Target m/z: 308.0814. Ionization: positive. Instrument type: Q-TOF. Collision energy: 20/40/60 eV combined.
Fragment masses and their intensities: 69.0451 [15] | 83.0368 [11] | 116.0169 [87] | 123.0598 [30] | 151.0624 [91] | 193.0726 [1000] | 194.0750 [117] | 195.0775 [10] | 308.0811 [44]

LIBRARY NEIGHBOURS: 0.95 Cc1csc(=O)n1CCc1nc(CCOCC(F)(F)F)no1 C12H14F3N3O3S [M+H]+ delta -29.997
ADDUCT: [M+H]+
FORMULA: C12H13N5O3S
SMILES: Cc1nc(Cc2noc(CCn3c(C)csc3=O)n2)no1
